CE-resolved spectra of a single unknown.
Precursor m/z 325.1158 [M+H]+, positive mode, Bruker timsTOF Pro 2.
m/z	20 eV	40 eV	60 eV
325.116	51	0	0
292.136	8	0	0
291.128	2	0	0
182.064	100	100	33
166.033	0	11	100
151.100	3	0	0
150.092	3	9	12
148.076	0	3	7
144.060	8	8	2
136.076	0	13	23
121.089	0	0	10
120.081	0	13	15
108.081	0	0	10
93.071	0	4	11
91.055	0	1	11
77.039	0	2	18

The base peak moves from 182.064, C9H12NOS+, at the lowest energy to 166.033, C8H8NOS+, at the highest.
FORMULA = C14H20N4OS2
SMILES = Cc1cnc(CSc2nnc(NCCC)s2)c(C)c1OC
